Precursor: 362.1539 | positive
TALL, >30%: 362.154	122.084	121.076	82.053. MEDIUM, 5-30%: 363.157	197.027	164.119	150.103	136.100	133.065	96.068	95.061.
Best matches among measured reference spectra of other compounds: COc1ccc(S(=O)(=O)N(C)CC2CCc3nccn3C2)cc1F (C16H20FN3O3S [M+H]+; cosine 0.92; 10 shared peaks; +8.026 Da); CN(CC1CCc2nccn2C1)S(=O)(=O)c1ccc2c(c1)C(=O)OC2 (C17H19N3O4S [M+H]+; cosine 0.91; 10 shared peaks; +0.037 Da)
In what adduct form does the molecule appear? [M+H]+
Formula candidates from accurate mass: C12H22F3N3O6 (+1.5 ppm), C18H23N3O3S (+1.7 ppm), C15H27ClF3NOS (+3.4 ppm), C13H27ClF2N3O2P (-8.7 ppm); 77 CHNOPSFCl formulas within 10 ppm
Elemental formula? C18H23N3O3S
Assign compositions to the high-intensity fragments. 122.084 C7H10N2+, 121.076 C7H9N2+, 82.053 C4H6N2+
Inferred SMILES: CC1Cc2cc(S(=O)(=O)N(C)CC3CCc4nccn4C3)ccc2O1
Instrument: Bruker timsTOF Pro 2
CE: 40 eV
Collision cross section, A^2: 186.4
